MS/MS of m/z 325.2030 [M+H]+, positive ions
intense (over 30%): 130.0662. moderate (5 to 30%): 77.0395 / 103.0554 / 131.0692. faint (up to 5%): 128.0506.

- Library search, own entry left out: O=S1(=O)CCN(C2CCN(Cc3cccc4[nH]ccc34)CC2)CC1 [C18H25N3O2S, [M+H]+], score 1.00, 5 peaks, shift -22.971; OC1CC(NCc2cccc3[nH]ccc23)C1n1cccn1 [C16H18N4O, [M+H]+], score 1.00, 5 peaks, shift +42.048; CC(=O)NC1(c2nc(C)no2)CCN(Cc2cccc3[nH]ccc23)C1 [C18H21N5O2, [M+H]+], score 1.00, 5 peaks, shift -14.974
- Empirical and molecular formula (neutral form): C19H24N4O
- Precursor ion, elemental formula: C19H25N4O+
- Single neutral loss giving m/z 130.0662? C10H17N3O
- Structure, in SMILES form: CCn1cc(C2OCCCC2NCc2cccc3cc[nH]c23)cn1
- Instrument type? Bruker timsTOF Pro 2
- Which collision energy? 60 eV
- Collision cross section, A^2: 178.3
